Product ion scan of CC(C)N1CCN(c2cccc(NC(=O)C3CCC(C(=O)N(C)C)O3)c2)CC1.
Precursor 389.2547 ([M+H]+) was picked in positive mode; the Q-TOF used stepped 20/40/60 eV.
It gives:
dominant | 114.092 / 142.087 / 389.256
intermediate | 304.167 / 316.203
minor | 72.046 / 170.082 / 187.087 / 203.119 / 231.114 / 246.161 / 274.156
Collision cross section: 196.9
